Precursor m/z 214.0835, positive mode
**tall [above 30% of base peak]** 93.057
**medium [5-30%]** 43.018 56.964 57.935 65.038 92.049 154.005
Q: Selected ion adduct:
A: [M+Na]+
Q: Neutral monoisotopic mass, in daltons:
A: 191.0946
Q: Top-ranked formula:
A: C11H13NO2
Q: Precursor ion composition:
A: C11H13NNaO2+
Q: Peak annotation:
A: 93.057 C6H7N+, 92.049 C6H6N+
Q: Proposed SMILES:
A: O=C(O)c1ccccc1N1CCCC1
Q: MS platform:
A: Orbitrap ID-X
Q: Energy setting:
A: NCE 60
